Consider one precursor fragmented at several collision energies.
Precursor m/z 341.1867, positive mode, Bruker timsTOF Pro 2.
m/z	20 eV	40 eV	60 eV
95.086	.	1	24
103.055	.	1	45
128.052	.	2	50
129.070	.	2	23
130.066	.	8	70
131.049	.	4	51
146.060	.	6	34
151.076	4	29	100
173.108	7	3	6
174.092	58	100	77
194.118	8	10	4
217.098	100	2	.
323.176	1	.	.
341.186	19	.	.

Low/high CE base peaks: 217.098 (C12H13N2O2+) / 151.076 (C9H11O2+).
adduct: [M+H]+
formula: C20H24N2O3
smiles: CCc1cc(C(=O)NCCN2CCc3ccccc3C2=O)oc1CC
